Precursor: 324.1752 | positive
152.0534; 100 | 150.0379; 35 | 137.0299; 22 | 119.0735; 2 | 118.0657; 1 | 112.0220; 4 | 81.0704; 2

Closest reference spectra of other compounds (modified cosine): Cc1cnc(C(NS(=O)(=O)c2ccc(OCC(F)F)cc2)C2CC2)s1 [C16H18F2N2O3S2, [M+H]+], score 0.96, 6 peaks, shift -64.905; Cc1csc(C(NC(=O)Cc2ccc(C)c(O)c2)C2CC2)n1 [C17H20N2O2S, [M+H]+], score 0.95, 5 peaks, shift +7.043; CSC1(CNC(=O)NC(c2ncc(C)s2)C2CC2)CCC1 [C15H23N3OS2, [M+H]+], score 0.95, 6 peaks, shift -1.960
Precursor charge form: [M+H]+
Which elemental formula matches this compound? C16H25N3O2S
Neutral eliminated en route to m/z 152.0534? C8H16N2O2
Double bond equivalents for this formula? 6
Propose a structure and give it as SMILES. COCC1(CNC(=O)NC(c2ncc(C)s2)C2CC2)CCC1
Instrument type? Bruker timsTOF Pro 2
Energy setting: 40 eV
CCS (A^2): 179.4
